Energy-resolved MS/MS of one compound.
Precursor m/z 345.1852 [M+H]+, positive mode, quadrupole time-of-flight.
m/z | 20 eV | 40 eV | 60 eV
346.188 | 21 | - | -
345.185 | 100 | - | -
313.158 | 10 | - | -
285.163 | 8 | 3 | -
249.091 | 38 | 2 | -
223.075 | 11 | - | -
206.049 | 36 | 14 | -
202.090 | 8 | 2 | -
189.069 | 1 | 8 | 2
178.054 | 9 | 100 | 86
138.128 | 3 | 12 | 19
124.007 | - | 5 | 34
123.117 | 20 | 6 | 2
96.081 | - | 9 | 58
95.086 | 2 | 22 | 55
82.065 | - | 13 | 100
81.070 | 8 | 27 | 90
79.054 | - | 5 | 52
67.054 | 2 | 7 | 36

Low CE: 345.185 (C16H29N2O4S+) most intense. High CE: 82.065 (C5H8N+) most intense.
1. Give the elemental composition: C16H28N2O4S
2. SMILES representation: COC(=O)C1CCN(S(=O)(=O)N2C(C)CC3CCCCC32)CC1
